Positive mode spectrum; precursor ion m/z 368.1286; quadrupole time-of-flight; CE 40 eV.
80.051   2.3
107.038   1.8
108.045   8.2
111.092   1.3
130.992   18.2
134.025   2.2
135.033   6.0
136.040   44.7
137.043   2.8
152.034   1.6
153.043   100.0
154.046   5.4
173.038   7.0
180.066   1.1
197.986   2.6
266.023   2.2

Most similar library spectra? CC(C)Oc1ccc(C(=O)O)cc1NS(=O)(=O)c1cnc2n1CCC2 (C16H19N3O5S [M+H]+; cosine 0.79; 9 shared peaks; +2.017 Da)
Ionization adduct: [M+H]+
What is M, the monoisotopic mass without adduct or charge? 367.1202
Neutral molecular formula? C16H21N3O5S
Connectivity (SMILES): CC(C)Oc1ccc(C(=O)O)cc1NS(=O)(=O)c1cnn(C(C)C)c1
